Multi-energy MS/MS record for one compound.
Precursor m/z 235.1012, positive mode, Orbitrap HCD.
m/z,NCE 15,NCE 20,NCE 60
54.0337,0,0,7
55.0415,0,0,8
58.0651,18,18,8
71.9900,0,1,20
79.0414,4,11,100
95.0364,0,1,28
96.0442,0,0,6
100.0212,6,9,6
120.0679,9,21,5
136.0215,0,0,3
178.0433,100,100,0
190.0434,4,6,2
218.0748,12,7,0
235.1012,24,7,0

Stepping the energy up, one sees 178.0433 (C8H8N3S+) lose its lead to 79.0414 (C5H5N+).
1. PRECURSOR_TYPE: [M+H]+
2. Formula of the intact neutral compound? C11H14N4S
3. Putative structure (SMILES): CC(=NNC(=S)N1CCC1)c1ccccn1
